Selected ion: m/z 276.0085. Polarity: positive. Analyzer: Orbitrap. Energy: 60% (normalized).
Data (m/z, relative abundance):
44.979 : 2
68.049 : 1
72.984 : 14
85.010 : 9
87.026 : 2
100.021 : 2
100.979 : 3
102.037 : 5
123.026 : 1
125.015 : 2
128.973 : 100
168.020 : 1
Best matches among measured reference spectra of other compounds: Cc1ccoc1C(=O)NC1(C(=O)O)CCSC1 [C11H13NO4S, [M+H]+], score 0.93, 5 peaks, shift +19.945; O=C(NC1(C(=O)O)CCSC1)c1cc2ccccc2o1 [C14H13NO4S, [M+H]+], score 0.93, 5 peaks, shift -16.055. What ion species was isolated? [M+H]+. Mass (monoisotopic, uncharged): 275.0019. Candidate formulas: C9H10NO5PS (-1.8 ppm), C10H10ClNO4S (-2.5 ppm), C11H5N3O4S (+4.2 ppm); 20 CHNOPSFCl formulas within 5 ppm. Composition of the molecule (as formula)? C10H10ClNO4S. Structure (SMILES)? O=C(NC1(C(=O)O)CCSC1)c1ccc(Cl)o1.
